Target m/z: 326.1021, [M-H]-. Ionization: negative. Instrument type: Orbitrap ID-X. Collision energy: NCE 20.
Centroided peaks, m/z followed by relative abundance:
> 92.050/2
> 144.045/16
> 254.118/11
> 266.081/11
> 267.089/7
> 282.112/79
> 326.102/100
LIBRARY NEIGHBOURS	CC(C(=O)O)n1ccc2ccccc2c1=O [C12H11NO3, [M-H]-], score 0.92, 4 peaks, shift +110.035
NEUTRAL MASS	327.1107
FORMULA	C18H17NO5
FRAGMENTS	282.112 C17H16NO3-; 267.089 C16H13NO3-; 266.081 C16H12NO3-; 254.118 C16H16NO2-; 144.045 C9H6NO-
SMILES	COc1ccc(C=CC(=O)Nc2ccccc2C(=O)O)cc1OC
NAME	tranilast
